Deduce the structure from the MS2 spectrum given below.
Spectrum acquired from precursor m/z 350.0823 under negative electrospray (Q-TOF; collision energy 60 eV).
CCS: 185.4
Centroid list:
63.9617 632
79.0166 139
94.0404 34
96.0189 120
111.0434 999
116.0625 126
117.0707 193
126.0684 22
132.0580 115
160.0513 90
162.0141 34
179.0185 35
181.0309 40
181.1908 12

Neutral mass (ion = [M-H]-): 350.0823 + 1.0073 = 351.0896 Da.
10 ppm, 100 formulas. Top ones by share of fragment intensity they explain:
C8H23ClN5O4PS -0.3 ppm, 94%
C12H18FN3O6S -1.3 ppm, 100%
C15H17N3O5S +2.0 ppm, 100%
C13H19F2N3O2S2 +2.6 ppm, 98%
C13H22NO6PS -2.8 ppm, 87%
Tie-break: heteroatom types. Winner C15H17N3O5S (+2.0 ppm, RDBE 9); runner-up C12H18FN3O6S needs more element kinds.
Going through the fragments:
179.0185 C9H7O2S-, loss of C6H9N3O3
117.0707 C9H9-, loss of C6H7N3O5S
116.0625 C9H8-, loss of C6H8N3O5S
94.0404 C4H4N3-, loss of C11H12O5S
63.9617 O2S-, loss of C15H16N3O3
Assigned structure COc1nn(C)cc1NS(=O)(=O)c1cc(C(=O)O)cc2c1CCC2; molecular formula C15H17N3O5S.
